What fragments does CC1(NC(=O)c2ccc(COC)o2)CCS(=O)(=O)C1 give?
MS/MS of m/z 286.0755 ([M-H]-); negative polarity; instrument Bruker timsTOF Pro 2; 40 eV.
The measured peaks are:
63.963 : 28, 78.987 : 100, 111.045 : 37
CCS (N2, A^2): 168.2
